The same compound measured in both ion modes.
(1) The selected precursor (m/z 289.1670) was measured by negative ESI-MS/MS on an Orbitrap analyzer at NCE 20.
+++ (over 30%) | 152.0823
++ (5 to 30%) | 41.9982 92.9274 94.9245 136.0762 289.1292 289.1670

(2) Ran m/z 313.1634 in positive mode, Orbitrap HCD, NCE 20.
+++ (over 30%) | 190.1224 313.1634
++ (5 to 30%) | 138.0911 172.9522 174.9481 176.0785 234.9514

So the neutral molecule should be 290.1743 from 289.1670 as [M-H]-, 290.1742 from 313.1634 as [M+Na]+.
1. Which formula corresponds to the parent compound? C15H22N4O2
2. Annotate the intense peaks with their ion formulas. from the [M+Na]+ precursor, 138.0911 C8H12NO+
3. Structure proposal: Cc1noc(C)c1C(C)(C)NC(=O)c1cnn(C(C)C)c1
